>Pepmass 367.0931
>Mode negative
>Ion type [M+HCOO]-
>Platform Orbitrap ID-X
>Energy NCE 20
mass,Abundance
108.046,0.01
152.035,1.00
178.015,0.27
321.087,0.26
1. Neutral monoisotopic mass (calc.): 322.0954
2. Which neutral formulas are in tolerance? C18H14N2O4 (-1.4 ppm), C19H15FN2S (+2.8 ppm), C11H16F6N2S (+3.3 ppm), C8H16Cl2N10 (+3.9 ppm); 34 CHNOPSFCl formulas within 5 ppm
3. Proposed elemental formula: C18H14N2O4
4. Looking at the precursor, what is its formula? C19H15N2O6-
5. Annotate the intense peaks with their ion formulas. 321.087 C18H13N2O4-, 178.015 C8H4NO4-, 152.035 C7H6NO3-
6. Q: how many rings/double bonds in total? 13
7. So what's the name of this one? FzM1.8
8. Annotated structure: c1ccc2cc(NC(=O)Nc3cc(O)cc(C(=O)O)c3)ccc2c1
